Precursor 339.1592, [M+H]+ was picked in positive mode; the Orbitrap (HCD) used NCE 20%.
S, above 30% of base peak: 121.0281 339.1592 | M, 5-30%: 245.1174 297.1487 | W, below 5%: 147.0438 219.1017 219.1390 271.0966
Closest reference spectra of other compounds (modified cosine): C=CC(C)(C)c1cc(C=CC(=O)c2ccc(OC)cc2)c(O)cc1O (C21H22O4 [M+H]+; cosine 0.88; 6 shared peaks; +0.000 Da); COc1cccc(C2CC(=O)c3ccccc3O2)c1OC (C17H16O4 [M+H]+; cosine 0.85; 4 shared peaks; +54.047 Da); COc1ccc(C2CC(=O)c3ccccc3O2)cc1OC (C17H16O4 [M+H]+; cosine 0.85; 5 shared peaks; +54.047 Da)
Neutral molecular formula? C21H22O4
Calculated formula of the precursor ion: C21H23O4+
Key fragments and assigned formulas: 297.1487 C19H21O3+, 245.1174 C15H17O3+, 121.0281 C7H5O2+
Can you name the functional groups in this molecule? ketone; phenol; methoxy; benzene ring
Please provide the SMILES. C=C(C)C(C)c1cc(C=CC(=O)c2ccc(O)cc2)c(OC)cc1O
Identify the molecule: Licochalcone E
What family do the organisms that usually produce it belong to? Fabaceae
